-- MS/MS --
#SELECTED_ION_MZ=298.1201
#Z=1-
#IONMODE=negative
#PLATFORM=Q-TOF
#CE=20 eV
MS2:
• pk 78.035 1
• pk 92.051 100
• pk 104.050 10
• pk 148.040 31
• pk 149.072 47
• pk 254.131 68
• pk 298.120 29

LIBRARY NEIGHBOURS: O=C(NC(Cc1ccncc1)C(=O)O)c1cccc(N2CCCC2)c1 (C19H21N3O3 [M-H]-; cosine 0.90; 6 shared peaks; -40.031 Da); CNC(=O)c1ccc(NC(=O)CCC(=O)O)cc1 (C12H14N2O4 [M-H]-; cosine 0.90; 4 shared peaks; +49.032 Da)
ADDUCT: [M-H]-
CANDIDATE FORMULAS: C16H17N3O3 (+1.3 ppm), C13H18FN3O4 (-2.5 ppm), C11H18ClN7O (+4.1 ppm), C11H23FNO5P (-8.1 ppm), C9H22N3O6P (+9.2 ppm); 32 CHNOPSFCl formulas within 10 ppm
FORMULA: C16H17N3O3
GROUPS: carboxylic acid; amide; pyridine
SMILES: CCc1ccnc(C(=O)NC(Cc2ccncc2)C(=O)O)c1
